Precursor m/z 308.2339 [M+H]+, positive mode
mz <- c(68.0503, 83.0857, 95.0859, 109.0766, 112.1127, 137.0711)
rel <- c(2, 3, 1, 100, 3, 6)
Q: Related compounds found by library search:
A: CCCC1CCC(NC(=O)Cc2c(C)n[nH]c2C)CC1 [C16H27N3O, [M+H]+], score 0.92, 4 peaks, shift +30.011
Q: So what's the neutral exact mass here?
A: 307.2260
Q: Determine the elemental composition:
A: C17H29N3O2
Q: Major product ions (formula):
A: 137.0711 C7H9N2O+; 109.0766 C6H9N2+
Q: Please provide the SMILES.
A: Cc1nn(C(C)C)c(C)c1CC(=O)N1CCCC(C)(O)CC1
Q: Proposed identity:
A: 2-[3,5-dimethyl-1-(propan-2-yl)-1H-pyrazol-4-yl]-1-(4-hydroxy-4-methylazepan-1-yl)ethan-1-one
Q: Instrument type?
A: Bruker timsTOF Pro 2
Q: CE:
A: 60 eV
Q: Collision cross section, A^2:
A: 178.4
